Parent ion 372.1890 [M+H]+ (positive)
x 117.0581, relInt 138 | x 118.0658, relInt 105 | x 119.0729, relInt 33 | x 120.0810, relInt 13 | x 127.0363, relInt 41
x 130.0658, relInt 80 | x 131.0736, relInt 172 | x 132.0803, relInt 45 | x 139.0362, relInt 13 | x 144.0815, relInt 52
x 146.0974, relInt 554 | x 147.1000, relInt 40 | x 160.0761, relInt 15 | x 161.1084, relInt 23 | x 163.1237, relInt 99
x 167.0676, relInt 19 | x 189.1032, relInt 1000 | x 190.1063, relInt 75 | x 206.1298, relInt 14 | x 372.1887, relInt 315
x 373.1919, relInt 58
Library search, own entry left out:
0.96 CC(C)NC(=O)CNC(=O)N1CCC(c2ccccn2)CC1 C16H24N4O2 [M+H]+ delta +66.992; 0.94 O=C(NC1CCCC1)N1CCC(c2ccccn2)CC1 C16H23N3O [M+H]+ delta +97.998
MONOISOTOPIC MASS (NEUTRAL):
371.1809
So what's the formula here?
C21H23F2N3O
Write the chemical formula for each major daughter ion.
189.1032 C11H13N2O+, 127.0363 C7H5F2+
Identify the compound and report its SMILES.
C1CN(C(=O)NCC2(c3ccc(F)cc3F)CC2)CCC1c1ccccn1
Instrument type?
Bruker timsTOF Pro 2
Energy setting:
20/40/60 eV combined
CCS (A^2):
177.4
